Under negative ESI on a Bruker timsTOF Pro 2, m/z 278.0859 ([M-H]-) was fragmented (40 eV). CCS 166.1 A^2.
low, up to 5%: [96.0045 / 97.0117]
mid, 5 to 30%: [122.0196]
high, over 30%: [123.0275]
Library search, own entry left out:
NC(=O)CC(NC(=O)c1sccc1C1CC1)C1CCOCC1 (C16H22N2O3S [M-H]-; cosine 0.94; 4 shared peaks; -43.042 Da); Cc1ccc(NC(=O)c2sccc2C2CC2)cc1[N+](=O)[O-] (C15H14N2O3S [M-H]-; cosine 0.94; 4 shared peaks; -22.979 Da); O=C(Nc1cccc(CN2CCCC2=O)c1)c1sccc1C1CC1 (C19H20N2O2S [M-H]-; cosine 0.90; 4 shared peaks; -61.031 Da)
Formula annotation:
C14H17NO3S
Which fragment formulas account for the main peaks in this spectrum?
123.0275 C7H7S-; 122.0196 C7H6S-
What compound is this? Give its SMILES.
CC1(C(=O)O)CCN(C(=O)c2sccc2C2CC2)C1
